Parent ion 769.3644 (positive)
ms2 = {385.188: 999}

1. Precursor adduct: [2M+H]+
2. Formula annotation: C20H24N4O4
3. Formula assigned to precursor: C40H49N8O8+
4. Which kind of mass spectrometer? Bruker timsTOF Pro 2
5. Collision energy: 20 eV
6. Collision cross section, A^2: 268.0
